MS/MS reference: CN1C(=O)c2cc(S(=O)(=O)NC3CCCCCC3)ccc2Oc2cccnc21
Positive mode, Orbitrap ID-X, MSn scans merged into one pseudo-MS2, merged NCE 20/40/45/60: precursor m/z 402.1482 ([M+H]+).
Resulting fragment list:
STRONG: 225.0658 [C13H9N2O2+]; 243.0763; 278.0595 [C12H12N3O3S+]; 291.0310 [C12H9N3O4S+]; 306.0543 [C13H12N3O4S+]; 402.1479 [C20H24N3O4S+]
MEDIUM: 55.0540 [C4H7+]; 155.0602; 168.0682; 169.0760 [C11H9N2+]; 171.0553; 183.0552 [C11H7N2O+]; 197.0707 [C12H9N2O+]; 198.0786; 211.0503 [C12H7N2O2+]; 215.0816; 226.0736 [C13H10N2O2+]; 228.0529; 289.0279 [C13H9N2O4S+]
WEAK: 112.1118 [C7H14N+]
